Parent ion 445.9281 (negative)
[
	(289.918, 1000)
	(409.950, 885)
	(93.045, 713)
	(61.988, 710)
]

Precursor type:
[M+Cl]-
What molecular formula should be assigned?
C15H15Br2N3O
Neutral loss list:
ClH (hydrogen chloride) to 409.950
Predicted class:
Benzenoids / Benzene and substituted derivatives
Molecular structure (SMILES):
CC(C)c1cc(Br)c(NC(=O)Nc2cccnc2)c(Br)c1
Instrument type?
Orbitrap ID-X
CE:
NCE 20%
